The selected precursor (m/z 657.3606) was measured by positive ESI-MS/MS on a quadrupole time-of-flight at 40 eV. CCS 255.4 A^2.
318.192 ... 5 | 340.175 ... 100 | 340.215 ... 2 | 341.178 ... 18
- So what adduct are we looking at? [2M+Na]+
- Formula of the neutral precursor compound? C16H23N5O2
- Best-matching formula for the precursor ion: C32H46N10NaO4+
- Which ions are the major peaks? 340.175 C16H23N5NaO2+
